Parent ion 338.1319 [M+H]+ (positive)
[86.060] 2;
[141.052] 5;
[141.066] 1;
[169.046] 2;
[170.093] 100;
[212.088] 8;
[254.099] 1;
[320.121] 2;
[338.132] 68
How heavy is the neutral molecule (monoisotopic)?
337.1238
Formula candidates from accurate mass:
C11H21ClFN7S (-1.6 ppm), C16H17F2N3O3 (+2.4 ppm), C14H22F2NO4P (-2.5 ppm); 59 CHNOPSFCl formulas within 10 ppm
Composition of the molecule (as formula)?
C16H17F2N3O3
Parent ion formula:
C16H18F2N3O3+
Peak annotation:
212.088 C11H12F2NO+; 141.052 C8H7F2+
Identify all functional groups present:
amide, benzene ring, morpholine, aryl fluoride
What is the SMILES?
Cc1nnc(C2CN(C(=O)CCc3cccc(F)c3F)CCO2)o1
Instrument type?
Bruker timsTOF Pro 2
CE:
20 eV
CCS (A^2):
162.9
